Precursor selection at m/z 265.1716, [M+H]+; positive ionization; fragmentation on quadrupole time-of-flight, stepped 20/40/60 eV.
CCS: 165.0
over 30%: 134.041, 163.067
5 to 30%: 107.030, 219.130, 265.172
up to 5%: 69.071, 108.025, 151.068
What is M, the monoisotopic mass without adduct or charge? 264.1638
Proposed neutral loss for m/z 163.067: C6H14O
Which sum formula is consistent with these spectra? C15H21FN2O
Deduced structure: CCOCC(NCc1cc(C#N)ccc1F)C(C)C
Name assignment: 3-{[(1-ethoxy-3-methylbutan-2-yl)amino]methyl}-4-fluorobenzonitrile
